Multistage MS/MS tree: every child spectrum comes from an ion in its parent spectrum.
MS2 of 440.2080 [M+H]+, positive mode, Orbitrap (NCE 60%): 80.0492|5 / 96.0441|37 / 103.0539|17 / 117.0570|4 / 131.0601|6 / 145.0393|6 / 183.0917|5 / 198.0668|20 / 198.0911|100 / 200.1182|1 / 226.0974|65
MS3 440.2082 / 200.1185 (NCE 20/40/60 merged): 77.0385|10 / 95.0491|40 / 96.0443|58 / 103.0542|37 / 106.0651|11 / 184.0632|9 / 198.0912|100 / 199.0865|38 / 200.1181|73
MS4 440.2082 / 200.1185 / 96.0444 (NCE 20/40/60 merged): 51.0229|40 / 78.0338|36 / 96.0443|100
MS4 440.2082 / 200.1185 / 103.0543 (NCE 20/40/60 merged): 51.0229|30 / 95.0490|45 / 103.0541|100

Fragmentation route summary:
C26H26N5O2+, minus C14H12N2O2 gives C12H14N3+, minus C4H7N3 gives C8H7+
Best-fit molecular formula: C26H25N5O2
Candidate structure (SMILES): O=C(Nc1cc(C2CC2)nn1-c1ccccc1)NC(Cn1ccccc1=O)c1ccccc1
